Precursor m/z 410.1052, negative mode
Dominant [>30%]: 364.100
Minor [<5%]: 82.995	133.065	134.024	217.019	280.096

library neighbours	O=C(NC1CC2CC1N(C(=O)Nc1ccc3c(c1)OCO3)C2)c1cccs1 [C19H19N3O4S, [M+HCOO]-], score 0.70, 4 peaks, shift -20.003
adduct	[M+HCOO]-
formula	C21H19NO3S
neutral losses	CH2O2 (formic acid from the adduct) to 364.100
smiles	Cc1ccc(C(=O)COc2cccc(NC(=O)c3cccs3)c2)cc1C
instrument	Orbitrap ID-X
collision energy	NCE 20
